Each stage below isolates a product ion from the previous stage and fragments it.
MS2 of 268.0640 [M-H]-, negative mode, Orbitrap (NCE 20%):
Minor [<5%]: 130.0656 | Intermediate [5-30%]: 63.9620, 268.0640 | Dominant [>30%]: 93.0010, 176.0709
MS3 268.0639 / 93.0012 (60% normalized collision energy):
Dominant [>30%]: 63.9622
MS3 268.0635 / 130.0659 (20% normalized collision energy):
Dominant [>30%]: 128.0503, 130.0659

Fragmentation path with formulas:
C12H14NO4S-, minus C10H9NO2 gives C2H5O2S-
C12H14NO4S-, minus C3H6O4S gives C9H8N-
Assigned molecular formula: C12H15NO4S. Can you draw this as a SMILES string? CCS(=O)(=O)N1Cc2ccccc2CC1C(=O)O.
